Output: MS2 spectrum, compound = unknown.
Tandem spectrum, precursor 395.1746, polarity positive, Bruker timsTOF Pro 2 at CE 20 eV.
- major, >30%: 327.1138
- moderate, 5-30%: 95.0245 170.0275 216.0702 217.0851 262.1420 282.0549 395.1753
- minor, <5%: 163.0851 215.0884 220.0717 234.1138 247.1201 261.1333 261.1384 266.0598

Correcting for [M+H]+, the parent compound comes out at 395.1746 - 1.0073 = 394.1673 Da.
Of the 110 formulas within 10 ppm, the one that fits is C18H26N4O4S (-0.4 ppm, RDBE 8).
MS2 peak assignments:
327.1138 C13H19N4O4S+, loss of C5H8
282.0549 C11H12N3O4S+, loss of C7H15N
247.1201 C12H15N4O2+, loss of C6H12O2S
216.0702 C9H14NO3S+, loss of C9H13N3O
170.0275 C7H8NO2S+, loss of C11H19N3O2
95.0245 C4H3N2O+, loss of C14H24N2O3S
Substructure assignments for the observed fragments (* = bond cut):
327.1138 *n1nccc1C(=O)N1CC2(C1)C(C(=O)N(C)C)CCS2(=O)=O
282.0549 *C(=O)C1CCS(=O)(=O)C12CN(C(=O)c1ccnn1*)C2
216.0702 *CC1(C*)C(C(=O)N(C)C)CCS1(=O)=O
95.0245 *C(=O)c1ccnn1*
With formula C18H26N4O4S, the structure that explains the spectrum is C1(n2nccc2C(=O)N2CC3(C2)C(C(=O)N(C)C)CCS3(=O)=O)CCCC1.
The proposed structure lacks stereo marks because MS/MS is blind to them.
